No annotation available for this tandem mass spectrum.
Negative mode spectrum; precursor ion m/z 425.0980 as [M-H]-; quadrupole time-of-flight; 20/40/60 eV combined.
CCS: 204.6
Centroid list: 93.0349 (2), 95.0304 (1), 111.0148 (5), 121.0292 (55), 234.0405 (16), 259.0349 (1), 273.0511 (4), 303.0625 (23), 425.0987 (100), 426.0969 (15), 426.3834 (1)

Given [M-H]-, one obtains M = 425.0980 + 1.0073 = 426.1053 Da.
My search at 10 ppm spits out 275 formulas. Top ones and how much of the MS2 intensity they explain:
C20H13F3N6O2 +0.2 ppm, 87%
C12H15ClF4N10O -0.5 ppm, 87%
C22H19FN2O4S +0.8 ppm, 87%
C15H19FN8O2S2 -0.9 ppm, 87%
C13H22N4O10S -0.9 ppm, 87%
Coverage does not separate C22H19FN2O4S from C20H13F3N6O2; the formula is C22H19FN2O4S (+0.8 ppm, RDBE 14).
Candidate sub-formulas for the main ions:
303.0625 C15H12FN2O2S-, loss of C7H6O2
273.0511 C14H10FN2OS-, loss of C8H8O3
234.0405 C12H9FNOS-, loss of C10H9NO3
121.0292 C7H5O2-, loss of C15H13FN2O2S
111.0148 C5H5NS-, loss of C17H13FNO4
Pieces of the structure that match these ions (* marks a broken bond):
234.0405 *c1sc(NC(=O)c2cccc(F)c2)cc1C
111.0148 *Nc1cc(C)c(*)s1
Compound: Cc1cc(NC(=O)c2cccc(F)c2)sc1C(=O)N1CCOc2cc(O)ccc2C1; Formula: C22H19FN2O4S
